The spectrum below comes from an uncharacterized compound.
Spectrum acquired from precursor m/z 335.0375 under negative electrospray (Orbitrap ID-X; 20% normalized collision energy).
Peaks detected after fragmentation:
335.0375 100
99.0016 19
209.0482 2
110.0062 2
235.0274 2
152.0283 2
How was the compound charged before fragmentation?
[M-H]-
State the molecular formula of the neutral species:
C14H13ClN4O2S
What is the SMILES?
O=C(CN1CCN(c2cccc(Cl)c2)C1=O)Nc1nccs1
